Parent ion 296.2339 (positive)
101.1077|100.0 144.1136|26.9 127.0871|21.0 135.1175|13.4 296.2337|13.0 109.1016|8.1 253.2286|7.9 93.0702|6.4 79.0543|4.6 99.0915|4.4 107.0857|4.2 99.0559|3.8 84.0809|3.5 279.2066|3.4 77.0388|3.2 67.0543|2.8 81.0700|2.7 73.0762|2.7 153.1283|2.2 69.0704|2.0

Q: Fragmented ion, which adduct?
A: [M+H]+
Q: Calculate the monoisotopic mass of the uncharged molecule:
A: 295.2260
Q: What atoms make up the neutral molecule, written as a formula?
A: C16H29N3O2
Q: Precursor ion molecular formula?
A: C16H30N3O2+
Q: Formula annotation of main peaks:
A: 253.2286 C15H29N2O+; 144.1136 C6H14N3O+; 135.1175 C10H15+; 127.0871 C6H11N2O+; 109.1016 C8H13+; 101.1077 C5H13N2+; 93.0702 C7H9+; 79.0543 C6H7+
Q: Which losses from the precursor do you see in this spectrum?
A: CHNO (isocyanic acid) to 253.2286
Q: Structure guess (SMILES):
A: C1CCCCC1C(C)CC(=O)N1CCCN(C(N)=O)CC1
Q: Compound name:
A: 4-(3-cyclohexylbutanoyl)-1,4-diazepane-1-carboxamide
Q: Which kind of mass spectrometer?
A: Bruker timsTOF Pro 2
Q: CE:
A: stepped 20/40/60 eV
Q: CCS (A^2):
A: 172.8
